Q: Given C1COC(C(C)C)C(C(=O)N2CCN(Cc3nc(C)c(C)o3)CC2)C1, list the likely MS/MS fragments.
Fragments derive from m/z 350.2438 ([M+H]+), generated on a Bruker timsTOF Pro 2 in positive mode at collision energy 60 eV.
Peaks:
m/e	67.0547	68.0495	69.0337	70.0655	71.0493	79.0537	81.0703	82.0656	84.0683	85.0755	87.0918	91.0543	98.0605	98.0842	99.0920	109.1013	110.0602	127.0866	127.1121
height	14	5	11	11	21	3	9	5	6	3	9	3	4	5	43	17	100	9	8
